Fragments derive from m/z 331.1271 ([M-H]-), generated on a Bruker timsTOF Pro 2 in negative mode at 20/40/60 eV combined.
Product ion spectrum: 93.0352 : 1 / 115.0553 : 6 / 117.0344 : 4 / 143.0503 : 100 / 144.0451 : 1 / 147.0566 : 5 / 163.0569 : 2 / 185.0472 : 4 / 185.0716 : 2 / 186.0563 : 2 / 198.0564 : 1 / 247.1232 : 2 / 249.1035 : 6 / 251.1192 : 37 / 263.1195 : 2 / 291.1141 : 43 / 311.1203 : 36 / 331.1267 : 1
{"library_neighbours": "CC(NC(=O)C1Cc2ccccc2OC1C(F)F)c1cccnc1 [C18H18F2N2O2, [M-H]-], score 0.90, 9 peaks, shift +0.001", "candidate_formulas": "C18H18F2N2O2 (+2.2 ppm), C10H22F2N4O4S (+4.2 ppm), C14H25N2O3PS (+6.1 ppm), C11H15F3N8O (+6.9 ppm); 62 CHNOPSFCl formulas within 10 ppm", "formula": "C18H18F2N2O2", "smiles": "Cc1ccnc(CNC(=O)C2Cc3ccccc3OC2C(F)F)c1"}
